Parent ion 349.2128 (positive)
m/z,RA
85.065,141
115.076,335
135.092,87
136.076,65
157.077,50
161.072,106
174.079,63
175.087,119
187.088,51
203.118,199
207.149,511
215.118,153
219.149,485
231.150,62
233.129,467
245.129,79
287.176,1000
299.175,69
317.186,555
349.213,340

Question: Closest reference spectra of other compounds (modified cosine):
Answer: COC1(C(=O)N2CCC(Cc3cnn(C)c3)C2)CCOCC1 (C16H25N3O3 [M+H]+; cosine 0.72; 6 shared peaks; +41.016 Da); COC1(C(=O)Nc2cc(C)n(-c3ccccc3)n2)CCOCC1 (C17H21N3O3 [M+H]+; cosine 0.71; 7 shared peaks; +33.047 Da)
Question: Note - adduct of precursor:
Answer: [M+H]+
Question: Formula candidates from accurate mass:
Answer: C19H34ClFS (+0.4 ppm), C19H28N2O4 (+1.8 ppm), C17H33O5P (-3.0 ppm), C14H28F4N2O3 (+5.5 ppm), C10H27F3N8S (+6.8 ppm); 30 CHNOPSFCl formulas within 10 ppm
Question: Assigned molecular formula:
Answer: C19H28N2O4
Question: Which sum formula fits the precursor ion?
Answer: C19H29N2O4+
Question: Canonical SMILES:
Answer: COC1(C(=O)Nc2cc(NC(=O)C(C)(C)C)ccc2C)CCOCC1
Question: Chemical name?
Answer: N-[5-(2,2-dimethylpropanamido)-2-methylphenyl]-4-methoxyoxane-4-carboxamide
Question: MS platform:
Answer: Bruker timsTOF Pro 2
Question: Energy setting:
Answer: 20/40/60 eV combined
Question: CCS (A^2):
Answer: 192.9
